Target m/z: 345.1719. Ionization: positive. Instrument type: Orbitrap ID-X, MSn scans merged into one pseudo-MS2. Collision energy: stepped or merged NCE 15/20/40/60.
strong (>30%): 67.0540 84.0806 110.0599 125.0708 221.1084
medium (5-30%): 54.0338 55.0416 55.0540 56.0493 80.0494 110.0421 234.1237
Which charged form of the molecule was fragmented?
[M+H]+
What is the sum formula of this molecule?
C18H21FN4O2
Precursor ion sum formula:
C18H22FN4O2+
Predicted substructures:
urea; benzene ring; piperidine; pyrimidine; aryl fluoride
What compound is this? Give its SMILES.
c1nc(OC2CCN(C(=O)Nc3ccccc3F)CC2)ncc1CC
